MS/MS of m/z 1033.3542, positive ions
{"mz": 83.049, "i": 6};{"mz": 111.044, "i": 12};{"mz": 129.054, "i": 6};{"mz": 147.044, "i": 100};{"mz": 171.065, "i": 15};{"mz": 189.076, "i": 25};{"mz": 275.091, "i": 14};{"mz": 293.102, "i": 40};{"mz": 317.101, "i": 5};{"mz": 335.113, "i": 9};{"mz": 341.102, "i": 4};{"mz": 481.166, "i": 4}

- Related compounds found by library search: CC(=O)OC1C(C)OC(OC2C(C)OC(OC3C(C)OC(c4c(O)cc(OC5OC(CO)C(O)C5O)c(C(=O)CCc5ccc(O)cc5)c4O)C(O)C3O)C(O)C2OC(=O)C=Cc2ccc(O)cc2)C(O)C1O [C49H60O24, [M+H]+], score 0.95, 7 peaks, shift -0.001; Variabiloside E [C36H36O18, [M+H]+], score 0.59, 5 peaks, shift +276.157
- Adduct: [M+H]+
- Based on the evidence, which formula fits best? C49H60O24
- Diagnostic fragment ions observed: 147.044 = coumaroyl acylium
- Which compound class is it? Flavonoids / Flavonoid glycosides
- Putative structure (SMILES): OC1COC(c2c(O)cc(OC3OC(C)C(OC4OC(C)C(O)C(O)C4OC(C)=O)C(O)C3OC(=O)C=Cc3ccc(O)cc3)c(C(=O)CCc3ccc(O)cc3)c2O)C(OC2OC(C)C(O)C(O)C2O)C1O
- Which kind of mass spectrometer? Orbitrap ID-X
- CE: NCE 20%
